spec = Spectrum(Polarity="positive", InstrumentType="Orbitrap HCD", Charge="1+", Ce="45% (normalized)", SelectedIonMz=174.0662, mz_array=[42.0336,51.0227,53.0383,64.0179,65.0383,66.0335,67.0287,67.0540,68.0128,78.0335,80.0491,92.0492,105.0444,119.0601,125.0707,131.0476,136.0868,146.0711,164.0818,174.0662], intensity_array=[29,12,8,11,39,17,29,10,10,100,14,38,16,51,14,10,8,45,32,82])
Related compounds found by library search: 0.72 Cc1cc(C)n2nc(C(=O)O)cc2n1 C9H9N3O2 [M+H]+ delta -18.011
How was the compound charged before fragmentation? [M+H-H2O]+
Molecular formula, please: C9H9N3O2
How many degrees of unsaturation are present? 7
Give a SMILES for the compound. c12nc(C)cc(C)n1ncc2C(=O)O
